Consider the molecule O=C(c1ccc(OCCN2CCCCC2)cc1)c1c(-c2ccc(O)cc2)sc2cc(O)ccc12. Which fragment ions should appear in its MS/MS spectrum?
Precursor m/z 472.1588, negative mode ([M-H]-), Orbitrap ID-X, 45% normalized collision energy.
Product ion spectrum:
| m/z | rel. int. | ion |
|---|---|---|
| 93.0342 | 2 | C6H5O- |
| 239.0164 | 20 | C14H7O2S- |
| 240.0242 | 4 | C14H8O2S- |
| 241.0321 | 9 | C14H9O2S- |
| 267.0110 | 8 | C15H7O3S- |
| 360.0444 | 100 |  |
| 361.0526 | 42 | C21H13O4S- |
| 472.1573 | 18 | C28H26NO4S- |
